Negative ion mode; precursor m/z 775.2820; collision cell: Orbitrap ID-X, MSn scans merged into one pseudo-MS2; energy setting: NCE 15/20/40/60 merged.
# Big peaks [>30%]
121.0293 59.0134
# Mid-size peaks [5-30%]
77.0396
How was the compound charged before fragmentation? [M+HCOO]-
Is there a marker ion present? 59.0134 = acetate or sugar cross-ring ion
Composition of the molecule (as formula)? C37H46O15
Note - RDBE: 15
Class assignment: Organic acids and derivatives > Carboxylic acids and derivatives
Which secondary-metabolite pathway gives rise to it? Terpenoids / Diterpenoids
List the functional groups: ester; ketone; alcohol; benzene ring
Tentative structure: C=C1C(OC(C)=O)C(OC(=O)c2ccccc2)C(OC(C)=O)C(C)(C)C2OC(O)(C(C)C2=O)C2(OC(C)=O)CC(C)C(OC(C)=O)C2C1OC(C)=O
Identify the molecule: Kansuinin A
Has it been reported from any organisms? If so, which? Euphorbia kansui
